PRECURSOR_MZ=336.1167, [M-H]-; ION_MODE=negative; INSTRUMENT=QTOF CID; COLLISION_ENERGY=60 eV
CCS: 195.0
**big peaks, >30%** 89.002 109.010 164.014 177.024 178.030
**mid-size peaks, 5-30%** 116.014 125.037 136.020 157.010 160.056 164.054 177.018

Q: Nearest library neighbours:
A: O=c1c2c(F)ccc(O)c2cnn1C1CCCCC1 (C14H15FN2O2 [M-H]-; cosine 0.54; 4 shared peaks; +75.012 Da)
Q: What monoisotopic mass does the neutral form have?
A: 337.1238
Q: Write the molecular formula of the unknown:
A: C16H17F2N3O3
Q: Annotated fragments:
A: 160.056 C10H7FN-; 136.020 C7H3FNO-; 109.010 C6H2FO-; 89.002 C6HO-
Q: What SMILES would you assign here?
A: n1oc(CN2CCN(C(=O)c3c(F)ccc(O)c3F)CC2)cc1C
